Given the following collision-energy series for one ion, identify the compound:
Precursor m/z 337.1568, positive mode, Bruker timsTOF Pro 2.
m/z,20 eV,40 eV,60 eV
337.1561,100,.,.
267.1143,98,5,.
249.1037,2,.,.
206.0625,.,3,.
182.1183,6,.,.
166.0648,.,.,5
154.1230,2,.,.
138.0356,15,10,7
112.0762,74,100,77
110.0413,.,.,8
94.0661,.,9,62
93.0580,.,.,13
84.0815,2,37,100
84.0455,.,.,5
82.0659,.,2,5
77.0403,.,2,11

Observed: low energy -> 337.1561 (C17H22FN2O4+) base peak; high energy -> 84.0815 (C5H10N+) base peak.
{"adduct": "[M+H]+", "fragments": "267.1143 C13H16FN2O3+, 138.0356 C7H5FNO+, 112.0762 C6H10NO+, 84.0815 C5H10N+", "formula": "C17H21FN2O4", "smiles": "CC(C)C(=O)N1CCC(C(=O)Nc2ccc(C(=O)O)cc2F)CC1", "name": "3-fluoro-4-[1-(2-methylpropanoyl)piperidine-4-amido]benzoic acid"}
